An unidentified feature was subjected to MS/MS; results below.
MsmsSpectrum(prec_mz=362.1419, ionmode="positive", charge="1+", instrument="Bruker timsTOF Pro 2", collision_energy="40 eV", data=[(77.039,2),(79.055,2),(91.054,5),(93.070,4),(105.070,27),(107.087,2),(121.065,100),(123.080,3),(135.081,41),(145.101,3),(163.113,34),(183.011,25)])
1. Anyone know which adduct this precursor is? [M+H]+
2. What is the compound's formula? C19H23NO4S
3. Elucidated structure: O=S(C)(=O)c1ccccc1C(=O)NCc1ccc(OCCC)cc1C
4. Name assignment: 2-methanesulfonyl-N-[(2-methyl-4-propoxyphenyl)methyl]benzamide
